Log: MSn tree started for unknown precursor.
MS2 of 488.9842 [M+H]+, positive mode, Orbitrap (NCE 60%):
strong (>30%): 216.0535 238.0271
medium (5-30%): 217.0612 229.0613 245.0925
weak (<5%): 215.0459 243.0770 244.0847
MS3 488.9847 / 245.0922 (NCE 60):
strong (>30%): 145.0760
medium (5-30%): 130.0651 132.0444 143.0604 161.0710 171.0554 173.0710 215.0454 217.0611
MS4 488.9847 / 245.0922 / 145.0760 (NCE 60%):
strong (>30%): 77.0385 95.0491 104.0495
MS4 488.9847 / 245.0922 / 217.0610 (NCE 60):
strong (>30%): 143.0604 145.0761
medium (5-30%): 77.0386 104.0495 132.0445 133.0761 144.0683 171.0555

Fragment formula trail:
C19H16Cl3N2O5S+, minus C6H3Cl3O2S gives C13H13N2O3+, minus C2H4 gives C11H9N2O3+
Q: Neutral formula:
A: C19H15Cl3N2O5S
Q: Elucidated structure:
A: O=C(O)c1cc2c(Cl)c(N3CCN(S(=O)(=O)c4c(Cl)cccc4Cl)CC3)ccc2o1
Q: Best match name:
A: Vonafexor
